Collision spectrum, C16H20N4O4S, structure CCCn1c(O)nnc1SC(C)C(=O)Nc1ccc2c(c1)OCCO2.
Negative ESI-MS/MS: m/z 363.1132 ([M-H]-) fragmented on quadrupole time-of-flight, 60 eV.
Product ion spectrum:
71.979  17
72.987  5
83.062  3
115.033  3
122.023  6 <C6H4NO2->
150.019  2 <C7H4NO3->
157.032  100
CCS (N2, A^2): 192.5
